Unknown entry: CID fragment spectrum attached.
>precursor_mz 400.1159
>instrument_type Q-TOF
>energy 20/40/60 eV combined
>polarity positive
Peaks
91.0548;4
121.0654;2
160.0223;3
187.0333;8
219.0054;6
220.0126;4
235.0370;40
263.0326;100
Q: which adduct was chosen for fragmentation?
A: [M+H]+
Q: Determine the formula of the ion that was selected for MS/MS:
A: C20H22N3O2S2+
Q: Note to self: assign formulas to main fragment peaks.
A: 263.0326 C12H11N2OS2+, 235.0370 C11H11N2S2+, 187.0333 C10H7N2S+
Q: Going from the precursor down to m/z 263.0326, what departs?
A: C8H11NO
Q: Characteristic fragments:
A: 91.0548 = benzyl/tropylium
Q: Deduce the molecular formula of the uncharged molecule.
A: C20H21N3O2S2
Q: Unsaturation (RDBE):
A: 12
Q: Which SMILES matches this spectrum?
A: COc1ccccc1CNC(=O)CSc1ncnc2sc3c(c12)CCCC3
